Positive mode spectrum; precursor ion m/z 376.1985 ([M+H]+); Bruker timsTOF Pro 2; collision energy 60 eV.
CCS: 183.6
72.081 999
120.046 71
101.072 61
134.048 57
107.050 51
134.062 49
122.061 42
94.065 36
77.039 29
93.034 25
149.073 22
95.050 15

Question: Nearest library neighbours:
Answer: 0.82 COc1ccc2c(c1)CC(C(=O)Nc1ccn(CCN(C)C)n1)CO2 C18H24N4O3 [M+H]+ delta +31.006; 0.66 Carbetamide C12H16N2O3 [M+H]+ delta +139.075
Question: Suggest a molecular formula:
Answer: C18H25N5O4
Question: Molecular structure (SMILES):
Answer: COc1ccccc1-c1noc(C(C)NC(=O)CNC(=O)C(N)C(C)C)n1
